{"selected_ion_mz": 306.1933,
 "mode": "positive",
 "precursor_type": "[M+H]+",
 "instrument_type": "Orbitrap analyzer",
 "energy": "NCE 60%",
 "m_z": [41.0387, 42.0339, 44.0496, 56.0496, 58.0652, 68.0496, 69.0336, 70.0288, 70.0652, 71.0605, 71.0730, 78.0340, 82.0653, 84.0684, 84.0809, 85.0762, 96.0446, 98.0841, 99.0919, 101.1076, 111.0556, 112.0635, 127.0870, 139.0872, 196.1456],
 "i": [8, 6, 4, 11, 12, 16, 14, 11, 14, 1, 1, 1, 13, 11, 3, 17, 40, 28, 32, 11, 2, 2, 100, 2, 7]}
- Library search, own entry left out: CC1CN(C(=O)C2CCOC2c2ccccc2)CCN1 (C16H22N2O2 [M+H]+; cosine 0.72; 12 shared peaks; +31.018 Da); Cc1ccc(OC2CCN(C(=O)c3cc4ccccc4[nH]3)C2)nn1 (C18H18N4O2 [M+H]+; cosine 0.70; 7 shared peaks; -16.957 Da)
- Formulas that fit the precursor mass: C12H24FN5O3 (-1.0 ppm), C13H28N3O3P (-2.6 ppm), C15H23N5O2 (+2.8 ppm), C14H28ClN3O2 (-3.2 ppm), C15H31NOS2 (+4.3 ppm)
- What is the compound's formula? C15H23N5O2
- Exercise: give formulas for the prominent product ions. 127.0870 C6H11N2O+; 99.0919 C5H11N2+; 96.0446 C5H6NO+
- Any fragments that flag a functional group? 70.0652 = pyrrolinium (proline/pyrrolidine immonium)
- Top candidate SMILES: Cc1ccc(OC2CCN(C(=O)N3CCN(C)CC3)C2)nn1
